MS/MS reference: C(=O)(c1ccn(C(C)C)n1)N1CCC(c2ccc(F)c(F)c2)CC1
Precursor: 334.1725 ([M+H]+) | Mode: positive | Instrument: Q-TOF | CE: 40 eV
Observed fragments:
High (>30%): m/z 95.0249, 137.0718
Low (<5%): m/z 198.1093
